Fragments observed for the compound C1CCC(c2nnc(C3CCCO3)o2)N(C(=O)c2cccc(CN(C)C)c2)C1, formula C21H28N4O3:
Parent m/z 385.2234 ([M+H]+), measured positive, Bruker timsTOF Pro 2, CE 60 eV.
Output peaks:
add_peak(89.039, 4)
add_peak(91.055, 38)
add_peak(119.049, 100)
add_peak(160.041, 6)
Ion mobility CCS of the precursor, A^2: 193.0
